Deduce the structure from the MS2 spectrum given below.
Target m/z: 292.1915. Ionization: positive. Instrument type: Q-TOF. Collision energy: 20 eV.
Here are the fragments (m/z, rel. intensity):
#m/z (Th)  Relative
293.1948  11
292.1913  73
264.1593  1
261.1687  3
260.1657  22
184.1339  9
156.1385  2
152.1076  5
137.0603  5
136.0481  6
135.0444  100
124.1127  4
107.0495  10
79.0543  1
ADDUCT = [M+H]+
NEUTRAL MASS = 291.1834
PRECURSOR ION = C17H26NO3+
FORMULA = C17H25NO3
GROUPS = amide, methoxy, furan
SMILES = COCCC1CCCCN(C(=O)c2ccoc2C2CC2)C1
